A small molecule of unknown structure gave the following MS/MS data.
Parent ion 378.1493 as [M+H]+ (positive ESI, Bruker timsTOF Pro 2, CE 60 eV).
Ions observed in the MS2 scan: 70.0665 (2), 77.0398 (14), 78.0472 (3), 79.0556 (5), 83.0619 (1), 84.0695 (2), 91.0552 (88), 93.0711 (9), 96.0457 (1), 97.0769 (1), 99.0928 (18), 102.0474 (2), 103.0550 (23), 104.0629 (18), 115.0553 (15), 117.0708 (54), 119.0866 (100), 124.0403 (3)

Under [M+H]+, neutral M equals 378.1493 - 1.0073 = 377.1420 Da.
Mass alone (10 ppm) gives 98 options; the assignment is C18H23N3O4S, error +2.9 ppm, RDBE 9.
What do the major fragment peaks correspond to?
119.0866 C9H11+, loss of C9H13N3O4S
117.0708 C9H9+, loss of C9H15N3O4S
115.0553 C9H7+, loss of C9H17N3O4S
104.0629 C8H8+, loss of C10H16N3O4S
103.0550 C8H7+, loss of C10H17N3O4S
99.0928 C5H11N2+, loss of C13H13NO4S
93.0711 C7H9+, loss of C11H15N3O4S
91.0552 C7H7+, loss of C11H17N3O4S; benzyl/tropylium
77.0398 C6H5+, loss of C12H19N3O4S; phenyl
Possible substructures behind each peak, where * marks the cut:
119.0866 *CCc1ccc(C)cc1
117.0708 *CCc1ccc(C)cc1
104.0629 *Cc1ccc(C)cc1
103.0550 *Cc1ccc(C)cc1
What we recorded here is 5-({4-[2-(4-methylphenyl)ethyl]piperazin-1-yl}sulfonyl)furan-2-carboxamide, with formula C18H23N3O4S and SMILES Cc1ccc(CCN2CCN(S(=O)(=O)c3ccc(C(N)=O)o3)CC2)cc1.
